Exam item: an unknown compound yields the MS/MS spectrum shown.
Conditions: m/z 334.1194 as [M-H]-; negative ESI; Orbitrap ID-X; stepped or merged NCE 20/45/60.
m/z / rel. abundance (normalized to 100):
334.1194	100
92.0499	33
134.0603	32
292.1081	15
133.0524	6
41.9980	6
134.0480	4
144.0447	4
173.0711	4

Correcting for [M-H]-, the parent compound comes out at 334.1194 + 1.0073 = 335.1267 Da.
Accurate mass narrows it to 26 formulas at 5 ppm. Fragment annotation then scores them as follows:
C9H15F2N9O3 +0.3 ppm, 100%
C19H17N3O3 -0.9 ppm, 100%
C14H18ClN7O +1.6 ppm, 100%
C13H18N7O2P +2.1 ppm, 100%
C14H17F4N3O2 +2.9 ppm, 100%
Candidate C19H17N3O3 preferred (-0.9 ppm, RDBE 13); candidates such as C9H15F2N9O3 achieve the same coverage only with more heteroatom kinds.
Taking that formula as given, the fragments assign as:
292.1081 C17H14N3O2-, loss of ketene (C2H2O)
134.0603 C8H8NO-, loss of C11H8N2O2
133.0524 C8H7NO-, loss of C11H9N2O2
92.0499 C6H6N-, loss of C13H10N2O3
41.9980 CNO-, loss of C18H16N2O2; cyanate
It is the C19H17N3O3 compound drawn as CC(=O)Nc1ccc(C(=O)NCc2cncc(-c3ccco3)c2)cc1.
